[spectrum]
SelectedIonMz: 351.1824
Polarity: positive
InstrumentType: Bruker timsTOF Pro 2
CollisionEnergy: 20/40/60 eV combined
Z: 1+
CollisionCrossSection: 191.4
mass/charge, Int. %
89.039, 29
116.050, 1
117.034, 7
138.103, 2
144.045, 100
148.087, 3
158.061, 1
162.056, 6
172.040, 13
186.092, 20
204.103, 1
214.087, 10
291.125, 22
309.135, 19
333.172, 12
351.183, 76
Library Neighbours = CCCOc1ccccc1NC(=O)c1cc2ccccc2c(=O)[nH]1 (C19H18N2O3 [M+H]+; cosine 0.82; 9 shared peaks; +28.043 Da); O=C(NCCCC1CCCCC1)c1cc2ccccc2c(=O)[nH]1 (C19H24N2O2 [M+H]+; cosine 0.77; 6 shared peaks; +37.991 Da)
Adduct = [M+H]+
Formula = C20H22N4O2
Precursor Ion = C20H23N4O2+
Fragments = 333.172 C20H21N4O+; 309.135 C17H17N4O2+; 291.125 C17H15N4O+; 214.087 C13H12NO2+; 186.092 C12H12NO+; 172.040 C10H6NO2+; 144.045 C9H6NO+
Neutral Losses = H2O (water) to 333.172, C3H6 (propene) to 309.135
Smiles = CCCOc1nc(C(=O)Nc2cc3n(n2)CCCC3)cc2ccccc12
Name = 1-propoxy-N-{4H,5H,6H,7H-pyrazolo[1,5-a]pyridin-2-yl}isoquinoline-3-carboxamide
